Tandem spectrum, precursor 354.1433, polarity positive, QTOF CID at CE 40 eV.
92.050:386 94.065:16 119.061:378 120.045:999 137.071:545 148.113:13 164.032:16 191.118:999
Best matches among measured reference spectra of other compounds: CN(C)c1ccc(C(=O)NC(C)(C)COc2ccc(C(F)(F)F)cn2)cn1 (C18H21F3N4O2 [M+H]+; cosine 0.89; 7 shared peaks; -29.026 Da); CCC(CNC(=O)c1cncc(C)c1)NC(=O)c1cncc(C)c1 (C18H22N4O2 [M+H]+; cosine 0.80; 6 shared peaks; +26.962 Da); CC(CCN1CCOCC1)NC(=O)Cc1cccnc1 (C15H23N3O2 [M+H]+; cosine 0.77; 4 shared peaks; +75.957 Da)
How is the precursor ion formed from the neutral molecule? [M+H]+
Monoisotopic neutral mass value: 353.1351
Proposed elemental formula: C17H18F3N3O2
What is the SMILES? Cc1ncccc1C(=O)NC(C)(C)COc1ccc(C(F)(F)F)cn1
